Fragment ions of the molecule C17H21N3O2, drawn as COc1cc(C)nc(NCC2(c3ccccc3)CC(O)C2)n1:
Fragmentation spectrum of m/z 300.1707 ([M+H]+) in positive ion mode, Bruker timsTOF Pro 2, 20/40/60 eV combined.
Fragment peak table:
300.1717; 1.00 = C17H22N3O2+ / 128.0625; 0.51 = C10H8+ / 140.0823; 0.22 = C6H10N3O+ / 91.0548; 0.22 = C7H7+ / 143.0859; 0.18 = C11H11+ / 115.0547; 0.12 = C9H7+ / 164.0823; 0.09 = C8H10N3O+ / 127.0547; 0.08 = C10H7+ / 282.1604; 0.08 = C17H20N3O+ / 84.0450; 0.07 / 105.0705; 0.05 = C8H9+ / 123.0558; 0.04 = C6H7N2O+ / 256.1448; 0.04 = C15H18N3O+
CCS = 169.6
